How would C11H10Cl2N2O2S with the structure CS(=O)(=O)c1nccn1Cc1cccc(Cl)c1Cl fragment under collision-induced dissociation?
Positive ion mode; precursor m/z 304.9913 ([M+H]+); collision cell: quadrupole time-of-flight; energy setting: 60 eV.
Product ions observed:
    m/z = 72.9846 | y = 5
    m/z = 88.0311 | y = 2
    m/z = 89.0391 | y = 35
    m/z = 96.9842 | y = 5
    m/z = 99.0001 | y = 19
    m/z = 123.0000 | y = 84
    m/z = 124.0074 | y = 36
    m/z = 132.9610 | y = 16
    m/z = 158.9765 | y = 100
Ion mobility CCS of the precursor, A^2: 159.8
